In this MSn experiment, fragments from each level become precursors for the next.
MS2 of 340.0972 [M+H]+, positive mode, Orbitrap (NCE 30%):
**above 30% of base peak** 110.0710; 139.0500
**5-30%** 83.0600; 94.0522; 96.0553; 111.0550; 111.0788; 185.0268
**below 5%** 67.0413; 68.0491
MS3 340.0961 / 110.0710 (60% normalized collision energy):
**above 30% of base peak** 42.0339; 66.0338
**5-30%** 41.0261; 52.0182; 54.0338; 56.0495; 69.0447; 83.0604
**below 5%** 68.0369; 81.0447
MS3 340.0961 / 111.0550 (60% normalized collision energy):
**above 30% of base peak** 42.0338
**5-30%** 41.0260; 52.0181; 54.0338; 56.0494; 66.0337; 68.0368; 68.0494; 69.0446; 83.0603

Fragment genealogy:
C14H18N3O5S+, minus C9H10O5S gives C5H8N3+
C14H18N3O5S+, minus C9H11NO4S gives C5H7N2O+
Neutral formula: C14H17N3O5S. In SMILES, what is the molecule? CCOc1ccc(S(=O)(=O)NC(C(=O)O)c2cnn(C)c2)cc1.
